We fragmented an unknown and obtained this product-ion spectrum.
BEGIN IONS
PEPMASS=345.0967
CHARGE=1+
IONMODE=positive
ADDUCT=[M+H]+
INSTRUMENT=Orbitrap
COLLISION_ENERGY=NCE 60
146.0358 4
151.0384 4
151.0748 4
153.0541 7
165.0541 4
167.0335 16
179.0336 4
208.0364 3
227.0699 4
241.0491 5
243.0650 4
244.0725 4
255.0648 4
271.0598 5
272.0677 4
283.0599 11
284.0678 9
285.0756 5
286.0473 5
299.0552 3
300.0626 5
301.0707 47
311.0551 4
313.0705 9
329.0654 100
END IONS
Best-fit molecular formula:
C18H16O7
Exam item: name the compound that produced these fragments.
Quercetin 3',4',7-trimethyl ether
Which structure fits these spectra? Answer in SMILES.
c1c(-c2oc3cc(OC)cc(O)c3c(=O)c2O)ccc(OC)c1OC
